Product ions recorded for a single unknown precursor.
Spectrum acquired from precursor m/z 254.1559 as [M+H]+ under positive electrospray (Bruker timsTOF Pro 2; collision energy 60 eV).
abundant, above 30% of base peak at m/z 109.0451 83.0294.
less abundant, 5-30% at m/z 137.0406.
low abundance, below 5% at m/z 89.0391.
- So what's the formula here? C14H20FNO2
- Title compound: 4-fluoro-N-(1-hydroxy-4-methylpentan-2-yl)-2-methylbenzamide
- Structural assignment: Cc1cc(F)ccc1C(=O)NC(CO)CC(C)C
